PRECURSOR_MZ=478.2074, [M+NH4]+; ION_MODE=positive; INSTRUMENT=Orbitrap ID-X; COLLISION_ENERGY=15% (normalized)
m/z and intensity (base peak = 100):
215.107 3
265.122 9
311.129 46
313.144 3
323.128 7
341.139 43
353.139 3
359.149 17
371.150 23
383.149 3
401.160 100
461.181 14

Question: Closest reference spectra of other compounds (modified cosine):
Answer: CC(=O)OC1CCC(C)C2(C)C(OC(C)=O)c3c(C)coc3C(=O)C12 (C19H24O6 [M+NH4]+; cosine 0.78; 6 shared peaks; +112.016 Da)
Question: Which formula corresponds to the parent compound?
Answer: C24H28O9
Question: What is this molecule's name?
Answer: Teucryeminone
Question: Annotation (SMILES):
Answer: CC(=O)OCC12C(=O)CC(C)C3(CC(c4ccoc4)OC3=O)C1CCC(OC(C)=O)C21CO1
Question: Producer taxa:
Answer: Teucrium yemense, Teucrium brevifolium
